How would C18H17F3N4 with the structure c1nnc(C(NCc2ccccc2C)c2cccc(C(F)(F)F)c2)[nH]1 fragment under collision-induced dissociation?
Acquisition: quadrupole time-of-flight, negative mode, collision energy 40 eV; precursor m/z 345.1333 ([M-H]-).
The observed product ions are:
**Minor, 0-5%** 199.0995 [C11H11N4-] 179.0423
**Intermediate, 5-30%** 196.0385 224.0446 [C10H5F3N3-] 184.0382 [C9H5F3N-]
**Dominant, 30-100%** 226.0601 [C10H7F3N3-] 225.0524
